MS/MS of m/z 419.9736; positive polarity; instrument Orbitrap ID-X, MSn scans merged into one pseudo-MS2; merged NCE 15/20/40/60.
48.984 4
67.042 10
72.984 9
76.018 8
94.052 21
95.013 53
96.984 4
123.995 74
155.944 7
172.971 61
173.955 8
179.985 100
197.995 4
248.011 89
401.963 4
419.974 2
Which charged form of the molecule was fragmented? [M+H]+. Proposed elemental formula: C17H11BrClN3O3. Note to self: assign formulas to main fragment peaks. 248.011 C12H7ClNO3+, 179.985 C8H3ClNO2+, 172.971 C5H6BrN2+, 123.995 C6H3ClN+, 95.013 C5H3O2+. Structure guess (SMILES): O=C(Nc1ccc(Cl)cc1C(=O)Nc1ccc(Br)cn1)c1ccco1.
